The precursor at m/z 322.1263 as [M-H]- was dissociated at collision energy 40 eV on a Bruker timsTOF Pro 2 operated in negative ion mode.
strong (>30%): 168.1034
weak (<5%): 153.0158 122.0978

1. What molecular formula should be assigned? C17H19F2NO3
2. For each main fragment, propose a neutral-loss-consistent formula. 168.1034 C9H14NO2-
3. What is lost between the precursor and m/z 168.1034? C8H4F2O
4. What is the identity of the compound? 1-[2-(2,3-difluorophenyl)acetyl]-octahydro-1H-indole-2-carboxylic acid
5. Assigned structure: O=C(O)C1CC2CCCCC2N1C(=O)Cc1cccc(F)c1F
